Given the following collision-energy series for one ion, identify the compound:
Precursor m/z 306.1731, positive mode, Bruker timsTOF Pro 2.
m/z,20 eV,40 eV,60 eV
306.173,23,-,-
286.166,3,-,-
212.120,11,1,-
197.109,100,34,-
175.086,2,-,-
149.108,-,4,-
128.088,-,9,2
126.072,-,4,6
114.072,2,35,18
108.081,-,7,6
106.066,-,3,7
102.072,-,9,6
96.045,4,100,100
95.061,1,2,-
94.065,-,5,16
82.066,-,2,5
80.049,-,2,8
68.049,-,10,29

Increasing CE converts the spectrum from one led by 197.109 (C10H14FN2O+) to one led by 96.045 (C5H6NO+).
Adduct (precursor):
[M+H]+
Determine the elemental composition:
C15H20FN5O
Resolved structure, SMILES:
Cc1cc(CN2CC(F)CC2CNCc2cncnc2)on1
